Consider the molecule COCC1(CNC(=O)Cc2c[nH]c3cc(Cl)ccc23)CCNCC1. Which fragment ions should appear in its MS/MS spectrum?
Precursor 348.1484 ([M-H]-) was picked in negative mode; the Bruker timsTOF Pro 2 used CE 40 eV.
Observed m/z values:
strong (>30%): 164.0269 [C9H7ClN-] 348.1477 [C18H23ClN3O2-]
medium (5-30%): 128.0500 [C9H6N-] 162.0114 [C9H5ClN-]
weak (<5%): 163.0194 177.0226 [C9H6ClN2-]
